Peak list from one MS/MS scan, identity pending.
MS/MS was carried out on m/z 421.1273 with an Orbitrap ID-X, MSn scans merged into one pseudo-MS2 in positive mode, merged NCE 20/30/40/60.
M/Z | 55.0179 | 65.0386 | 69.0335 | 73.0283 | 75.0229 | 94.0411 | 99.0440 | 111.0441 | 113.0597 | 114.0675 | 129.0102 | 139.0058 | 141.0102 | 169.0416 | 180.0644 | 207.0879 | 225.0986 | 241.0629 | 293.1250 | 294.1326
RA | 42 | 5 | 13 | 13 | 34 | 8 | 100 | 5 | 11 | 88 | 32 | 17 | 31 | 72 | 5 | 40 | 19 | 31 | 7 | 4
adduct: [M+H]+
formula: C19H21ClN4O5
class: Imidazopyrimidines / Purines and purine derivatives
smiles: Cn1c(=O)c2c(ncn2CCOC(=O)C(C)(C)Oc2ccc(Cl)cc2)n(C)c1=O
name: Etofylline clofibrate
